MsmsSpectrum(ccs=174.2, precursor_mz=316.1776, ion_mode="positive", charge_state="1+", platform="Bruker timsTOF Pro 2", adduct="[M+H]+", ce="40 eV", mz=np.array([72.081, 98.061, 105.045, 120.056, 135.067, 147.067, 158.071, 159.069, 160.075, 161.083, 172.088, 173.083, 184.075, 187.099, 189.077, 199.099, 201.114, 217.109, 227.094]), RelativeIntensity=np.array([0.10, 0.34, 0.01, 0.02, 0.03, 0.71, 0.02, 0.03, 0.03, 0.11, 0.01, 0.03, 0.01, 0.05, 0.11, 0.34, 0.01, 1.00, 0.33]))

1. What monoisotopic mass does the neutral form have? 315.1695
2. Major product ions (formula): 227.094 C12H11N4O+, 217.109 C11H13N4O+, 199.099 C11H11N4+, 147.067 C7H7N4+, 98.061 C5H8NO+
3. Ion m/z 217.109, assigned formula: C11H13N4O+
4. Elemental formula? C16H21N5O2
5. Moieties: amide, alcohol, aniline nitrogen, nitrile, piperidine, pyrrolidine, pyrimidine
6. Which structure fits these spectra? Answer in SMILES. Cc1cc(C#N)nc(N2CCCC(O)(C(=O)N3CCCC3)C2)n1
